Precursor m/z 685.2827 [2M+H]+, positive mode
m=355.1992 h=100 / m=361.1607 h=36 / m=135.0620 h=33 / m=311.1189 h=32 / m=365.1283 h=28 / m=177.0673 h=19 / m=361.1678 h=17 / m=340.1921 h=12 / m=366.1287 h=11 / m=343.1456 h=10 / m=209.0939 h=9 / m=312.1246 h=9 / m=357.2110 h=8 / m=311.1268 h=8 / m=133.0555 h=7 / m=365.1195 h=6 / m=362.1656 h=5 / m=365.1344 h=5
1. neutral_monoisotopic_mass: 342.1380
2. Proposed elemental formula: C19H19FN2O3
3. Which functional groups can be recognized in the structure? amide; methoxy; benzene ring; aryl fluoride
4. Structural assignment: COCc1cccc(NC(=O)C(=O)NC2CCc3ccc(F)cc32)c1
5. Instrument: Bruker timsTOF Pro 2
6. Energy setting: 20/40/60 eV combined
7. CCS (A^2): 246.7
